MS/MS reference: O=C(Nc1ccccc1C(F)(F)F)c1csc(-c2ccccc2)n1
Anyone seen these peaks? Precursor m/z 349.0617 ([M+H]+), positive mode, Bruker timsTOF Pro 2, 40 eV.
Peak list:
116.0503 7; 133.0109 3; 160.0222 44; 188.0171 100; 206.0250 6; 265.0775 2; 309.0503 4; 331.0519 3
CCS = 176.3
